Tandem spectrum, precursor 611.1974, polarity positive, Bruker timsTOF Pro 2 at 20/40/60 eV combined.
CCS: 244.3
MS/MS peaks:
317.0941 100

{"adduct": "[2M+Na]+", "formula": "C14H18N2O3S", "rdbe": "7"}
